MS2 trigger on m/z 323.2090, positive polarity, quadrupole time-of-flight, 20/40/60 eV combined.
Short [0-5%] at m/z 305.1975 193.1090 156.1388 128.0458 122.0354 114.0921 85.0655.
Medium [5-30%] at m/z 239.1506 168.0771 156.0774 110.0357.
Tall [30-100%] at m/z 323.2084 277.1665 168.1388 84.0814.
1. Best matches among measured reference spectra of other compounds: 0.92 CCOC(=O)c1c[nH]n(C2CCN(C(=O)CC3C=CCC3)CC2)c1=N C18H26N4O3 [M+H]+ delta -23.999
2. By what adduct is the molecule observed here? [M+H]+
3. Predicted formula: C16H26N4O3
4. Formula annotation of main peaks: 277.1665 C14H21N4O2+; 239.1506 C11H19N4O2+; 168.1388 C10H18NO+; 110.0357 C4H4N3O+; 84.0814 C5H10N+
5. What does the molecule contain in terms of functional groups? ester, amide, piperidine, pyrazole
6. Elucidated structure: C(CC)CC(=O)N1CCC(n2[nH]cc(C(=O)OCC)c2=N)CC1
